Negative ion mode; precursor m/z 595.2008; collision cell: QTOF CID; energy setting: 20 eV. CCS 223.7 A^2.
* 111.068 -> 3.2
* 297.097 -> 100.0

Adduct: [2M-H]-
Formula: C13H13F3N4O
Precursor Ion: C26H25F6N8O2-
Smiles: Cc1nc(CNC(=O)Cc2cccc(C(F)(F)F)c2)n[nH]1
